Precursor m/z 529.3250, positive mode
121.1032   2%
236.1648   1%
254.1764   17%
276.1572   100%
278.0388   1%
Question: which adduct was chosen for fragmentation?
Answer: [2M+Na]+
Question: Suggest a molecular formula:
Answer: C14H23NO3
Question: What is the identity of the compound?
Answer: rac-N-{[(3aR,7aS)-octahydro-1-benzofuran-2-yl]methyl}oxolane-2-carboxamide
Question: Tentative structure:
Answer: O=C(NCC1CC2CCCCC2O1)C1CCCO1
Question: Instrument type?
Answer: Bruker timsTOF Pro 2
Question: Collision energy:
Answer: 20/40/60 eV combined
Question: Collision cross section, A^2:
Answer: 229.5
